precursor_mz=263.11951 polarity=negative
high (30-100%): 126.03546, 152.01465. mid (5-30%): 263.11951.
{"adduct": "[M-H]-", "neutral_mass": "264.1274", "formula": "C14H17FN2O2", "precursor_ion": "C14H16FN2O2-", "smiles": "o1c(NCC2(O)CCCCC2)nc2c(F)cccc12", "instrument": "Orbitrap ID-X", "collision_energy": "15% (normalized)"}
